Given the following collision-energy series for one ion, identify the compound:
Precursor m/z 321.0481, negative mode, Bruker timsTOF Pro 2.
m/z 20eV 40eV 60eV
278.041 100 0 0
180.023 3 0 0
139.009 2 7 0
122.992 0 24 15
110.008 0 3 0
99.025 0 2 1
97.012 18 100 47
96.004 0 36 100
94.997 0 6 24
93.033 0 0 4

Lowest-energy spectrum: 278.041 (C14H13ClNOS-) on top. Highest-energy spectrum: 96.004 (C5H4S-) on top.
Q: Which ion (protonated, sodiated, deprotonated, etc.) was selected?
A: [M-H]-
Q: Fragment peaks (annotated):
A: 278.041 C14H13ClNOS-, 122.992 C6H3OS-, 97.012 C5H5S-, 96.004 C5H4S-, 94.997 C5H3S-
Q: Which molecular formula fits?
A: C15H15ClN2O2S
Q: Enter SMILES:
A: C(=O)(Cc1cccs1)NC(C)(C(N)=O)c1cccc(Cl)c1
